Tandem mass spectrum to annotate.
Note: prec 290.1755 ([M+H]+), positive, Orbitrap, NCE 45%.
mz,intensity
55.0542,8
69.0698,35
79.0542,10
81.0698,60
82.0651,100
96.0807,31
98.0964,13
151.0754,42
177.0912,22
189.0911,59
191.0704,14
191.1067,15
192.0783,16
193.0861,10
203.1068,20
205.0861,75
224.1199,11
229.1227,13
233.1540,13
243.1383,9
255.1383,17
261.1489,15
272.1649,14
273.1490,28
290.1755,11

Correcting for [M+H]+, the parent compound comes out at 290.1755 - 1.0073 = 289.1682 Da.
Formula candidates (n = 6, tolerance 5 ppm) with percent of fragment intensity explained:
C10H23N7OS -0.9 ppm, 46%
C17H23NO3 +1.5 ppm, 96%
C15H25F2NS +2.2 ppm, 64%
C7H21F2N7O3 +2.9 ppm, 45%
m/z 189.0911 fits C17H23NO3 (as C12H13O2+) and rules out C15H25F2NS.
Note: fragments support C17H23NO3 best. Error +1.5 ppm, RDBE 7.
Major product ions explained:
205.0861 C12H13O3+, loss of C5H11N
189.0911 C12H13O2+, loss of C5H11NO
151.0754 C9H11O2+, loss of C8H13NO
82.0651 C5H8N+, loss of C12H16O3
81.0698 C6H9+, loss of C11H15NO3
Fragment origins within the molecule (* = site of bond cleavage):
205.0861 *CC1Cc2cc(OC)c(OC)cc2C1=O
151.0754 *Cc1cc(OC)c(OC)cc1*
82.0651 *C1CCNCC1
Formula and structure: C17H23NO3; COc1cc2c(cc1OC)C(=O)C(CC1CCNCC1)C2
Mirror-image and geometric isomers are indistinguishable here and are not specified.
